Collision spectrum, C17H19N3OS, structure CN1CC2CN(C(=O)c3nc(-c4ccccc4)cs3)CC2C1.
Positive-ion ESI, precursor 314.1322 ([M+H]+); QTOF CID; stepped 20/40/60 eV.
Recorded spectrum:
Big peaks (above 30% of base peak): 314.133
Mid-size peaks (5-30%): 82.066, 94.066, 116.050, 125.108, 133.011, 134.018, 135.027, 153.103, 160.022, 162.038, 174.038, 188.017, 190.033
Small peaks (below 5%): 89.039, 91.055, 96.081, 159.014
Ion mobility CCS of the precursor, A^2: 168.8
